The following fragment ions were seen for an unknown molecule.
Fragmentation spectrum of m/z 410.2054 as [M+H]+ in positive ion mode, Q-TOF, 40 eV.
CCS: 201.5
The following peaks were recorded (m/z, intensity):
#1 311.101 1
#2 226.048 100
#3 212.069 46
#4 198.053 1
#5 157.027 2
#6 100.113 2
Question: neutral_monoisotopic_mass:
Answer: 409.1977
Question: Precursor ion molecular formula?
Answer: C21H27F3N3O2+
Question: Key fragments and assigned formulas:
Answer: 226.048 C11H7F3NO+
Question: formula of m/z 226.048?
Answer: C11H7F3NO+
Question: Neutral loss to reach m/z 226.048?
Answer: C10H20N2O
Question: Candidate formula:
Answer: C21H26F3N3O2
Question: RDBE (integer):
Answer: 9
Question: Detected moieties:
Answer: amide; benzene ring; indole; trifluoromethyl
Question: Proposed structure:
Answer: FC(F)(F)c1ccc2c(c1)cc(C(=O)N(CC)CC(=O)N1CCCCCC1)n2C
